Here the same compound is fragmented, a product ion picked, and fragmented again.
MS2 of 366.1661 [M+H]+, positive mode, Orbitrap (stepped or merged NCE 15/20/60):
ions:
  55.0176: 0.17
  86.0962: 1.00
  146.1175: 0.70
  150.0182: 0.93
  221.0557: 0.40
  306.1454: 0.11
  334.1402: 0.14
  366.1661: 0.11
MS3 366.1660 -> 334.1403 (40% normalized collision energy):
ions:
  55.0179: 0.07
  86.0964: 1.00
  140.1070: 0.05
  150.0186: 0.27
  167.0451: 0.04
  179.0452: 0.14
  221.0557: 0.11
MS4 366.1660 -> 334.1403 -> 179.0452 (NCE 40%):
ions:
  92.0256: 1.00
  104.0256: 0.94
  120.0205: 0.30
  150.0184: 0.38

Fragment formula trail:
C17H24N3O6+ -(CH4O)-> C16H20N3O5+ -(C8H13NO2)-> C8H7N2O3+
What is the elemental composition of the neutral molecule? C17H23N3O6. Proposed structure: COC(=O)C(CC(C)C)NC(=O)CCNC(=O)c1ccc([N+](=O)[O-])cc1.
